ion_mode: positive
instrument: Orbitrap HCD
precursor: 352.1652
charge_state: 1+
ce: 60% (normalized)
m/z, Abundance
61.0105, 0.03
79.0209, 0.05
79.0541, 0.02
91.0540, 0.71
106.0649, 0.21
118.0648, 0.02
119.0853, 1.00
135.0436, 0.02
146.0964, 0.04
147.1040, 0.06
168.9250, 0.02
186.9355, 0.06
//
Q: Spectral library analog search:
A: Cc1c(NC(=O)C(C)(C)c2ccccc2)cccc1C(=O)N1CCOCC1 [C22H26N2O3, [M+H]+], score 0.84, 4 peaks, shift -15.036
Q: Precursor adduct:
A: [M+H]+
Q: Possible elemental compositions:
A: C10H19F2N9O3 (+0.1 ppm), C20H21N3O3 (-1.0 ppm), C14H22N7O2P (+1.9 ppm), C13H26F4NO3P (-2.0 ppm); 25 CHNOPSFCl formulas within 5 ppm
Q: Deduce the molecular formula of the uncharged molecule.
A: C20H21N3O3
Q: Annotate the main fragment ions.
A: 147.1040 C10H13N+; 146.0964 C10H12N+; 119.0853 C9H11+; 106.0649 C7H8N+; 91.0540 C7H7+
Q: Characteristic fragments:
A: 91.0540 = benzyl/tropylium
Q: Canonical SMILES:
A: CC(C)(C(=O)Nc1ccc(CC2NC(=O)NC2=O)cc1)c1ccccc1
